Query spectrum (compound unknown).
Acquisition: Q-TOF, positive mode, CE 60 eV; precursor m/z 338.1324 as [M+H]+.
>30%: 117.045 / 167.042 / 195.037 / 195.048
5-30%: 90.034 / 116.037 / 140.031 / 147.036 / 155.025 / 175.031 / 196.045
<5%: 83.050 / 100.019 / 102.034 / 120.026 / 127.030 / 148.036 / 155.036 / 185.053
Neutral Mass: 337.1238
Precursor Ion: C16H18F2N3O3+
Fragments: 196.045 C9H6F2N2O+; 195.037 C9H5F2N2O+; 167.042 C8H5F2N2+; 116.037 C7H4N2+
Formula: C16H17F2N3O3
Rdbe: 9
Groups: amide; benzene ring; morpholine; imidazole
Smiles: O=C(c1cccc2[nH]c(C(F)F)nc12)N1CCOC2(CCOC2)C1
